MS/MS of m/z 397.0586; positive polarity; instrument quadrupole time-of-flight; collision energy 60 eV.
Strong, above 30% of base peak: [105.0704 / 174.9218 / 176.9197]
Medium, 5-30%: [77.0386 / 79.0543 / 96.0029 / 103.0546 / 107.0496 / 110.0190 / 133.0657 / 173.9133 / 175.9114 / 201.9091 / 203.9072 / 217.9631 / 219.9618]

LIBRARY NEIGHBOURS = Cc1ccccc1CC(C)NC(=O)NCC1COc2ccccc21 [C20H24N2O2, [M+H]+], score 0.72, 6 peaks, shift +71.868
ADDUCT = [M+H]+
NEUTRAL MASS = 396.0507
FORMULA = C17H21BrN2O2S
DIAGNOSTIC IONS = 77.0386 = phenyl
NAME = 2-(4-bromothiophen-2-yl)-2-(dimethylamino)-N-[2-(4-methylphenoxy)ethyl]acetamide
SMILES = Cc1ccc(OCCNC(=O)C(c2cc(Br)cs2)N(C)C)cc1
